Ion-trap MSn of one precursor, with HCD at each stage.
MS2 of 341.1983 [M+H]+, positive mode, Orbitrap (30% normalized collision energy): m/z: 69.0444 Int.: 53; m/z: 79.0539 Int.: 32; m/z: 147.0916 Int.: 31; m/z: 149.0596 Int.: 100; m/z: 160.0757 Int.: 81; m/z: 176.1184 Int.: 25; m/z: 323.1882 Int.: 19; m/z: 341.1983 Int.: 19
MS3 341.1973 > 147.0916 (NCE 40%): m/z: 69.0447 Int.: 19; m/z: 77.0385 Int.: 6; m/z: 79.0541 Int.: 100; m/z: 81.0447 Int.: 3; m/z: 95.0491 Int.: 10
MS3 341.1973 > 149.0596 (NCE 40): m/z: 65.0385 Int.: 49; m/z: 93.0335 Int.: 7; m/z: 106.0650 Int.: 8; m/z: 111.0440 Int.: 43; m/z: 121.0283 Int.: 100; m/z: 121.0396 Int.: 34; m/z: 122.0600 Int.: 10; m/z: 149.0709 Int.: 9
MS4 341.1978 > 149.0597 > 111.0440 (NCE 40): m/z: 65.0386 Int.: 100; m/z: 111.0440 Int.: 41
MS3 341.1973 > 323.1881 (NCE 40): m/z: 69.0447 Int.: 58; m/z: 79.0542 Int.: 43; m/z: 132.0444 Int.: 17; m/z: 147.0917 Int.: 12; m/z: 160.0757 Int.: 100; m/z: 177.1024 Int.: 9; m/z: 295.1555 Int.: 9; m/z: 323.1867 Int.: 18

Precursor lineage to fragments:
C19H25N4O2+ -(C10H14N2O2)-> C9H11N2+
C19H25N4O2+ -(H2O)-> C19H23N4O+
- MolecularFormula: C19H24N4O2
- Structural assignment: O=C(NC1CC(Cn2cccn2)CC1O)c1ccc(C2CCC2)nc1
